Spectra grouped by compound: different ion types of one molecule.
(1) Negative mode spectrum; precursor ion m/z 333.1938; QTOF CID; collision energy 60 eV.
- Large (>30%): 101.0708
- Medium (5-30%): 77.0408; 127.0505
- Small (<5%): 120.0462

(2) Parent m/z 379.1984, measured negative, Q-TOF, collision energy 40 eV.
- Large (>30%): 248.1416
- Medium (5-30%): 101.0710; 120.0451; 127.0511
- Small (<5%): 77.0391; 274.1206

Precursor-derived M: 334.2011 from 333.1938 as [M-H]-, 334.2002 from 379.1984 as [M+HCOO]-.
Question: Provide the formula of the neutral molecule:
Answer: C17H26N4O3
Question: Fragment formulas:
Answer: from the [M+HCOO]- precursor, 274.1206 C14H16N3O3-; 248.1416 C13H18N3O2-; 127.0511 C5H7N2O2-; 120.0451 C7H6NO-; 101.0710 C4H9N2O-
Question: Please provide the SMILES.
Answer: CCCNC(=O)NC(C)(C)C(=O)NCCNC(=O)c1ccccc1
